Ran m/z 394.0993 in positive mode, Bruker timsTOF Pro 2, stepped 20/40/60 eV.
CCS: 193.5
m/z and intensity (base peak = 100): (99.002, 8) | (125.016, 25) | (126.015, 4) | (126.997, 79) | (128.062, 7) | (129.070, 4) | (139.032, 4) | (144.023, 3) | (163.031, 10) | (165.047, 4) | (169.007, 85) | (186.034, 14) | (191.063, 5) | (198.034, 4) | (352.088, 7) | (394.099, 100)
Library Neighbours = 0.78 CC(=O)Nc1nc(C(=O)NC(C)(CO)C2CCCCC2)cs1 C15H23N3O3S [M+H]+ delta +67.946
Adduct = [M+H]+
Formula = C18H20ClN3O3S
Precursor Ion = C18H21ClN3O3S+
Diagnostic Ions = 125.016 = chlorobenzyl
Smiles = CC(=O)Nc1nc(C(=O)NCC2(c3cccc(Cl)c3)CCOCC2)cs1
